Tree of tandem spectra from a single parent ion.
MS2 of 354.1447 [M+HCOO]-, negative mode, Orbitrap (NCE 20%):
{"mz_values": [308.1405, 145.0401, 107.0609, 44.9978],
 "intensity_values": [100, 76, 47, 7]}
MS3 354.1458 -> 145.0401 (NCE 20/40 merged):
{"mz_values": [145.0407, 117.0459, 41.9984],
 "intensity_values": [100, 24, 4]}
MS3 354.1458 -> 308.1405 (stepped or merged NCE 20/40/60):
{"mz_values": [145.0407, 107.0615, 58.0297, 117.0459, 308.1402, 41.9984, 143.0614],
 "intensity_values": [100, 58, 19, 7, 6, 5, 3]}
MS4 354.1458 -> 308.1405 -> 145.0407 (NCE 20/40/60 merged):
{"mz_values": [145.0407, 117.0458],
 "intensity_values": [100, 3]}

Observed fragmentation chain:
C19H20N3O4- -(C11H15NO3)-> C8H5N2O-
C19H20N3O4- -(CH2O2)-> C18H18N3O2- -(C10H13NO)-> C8H5N2O-
Provide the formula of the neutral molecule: C18H19N3O2
Top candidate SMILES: O=C(CC1Nc2ccccc2NC1=O)NCCc1ccccc1
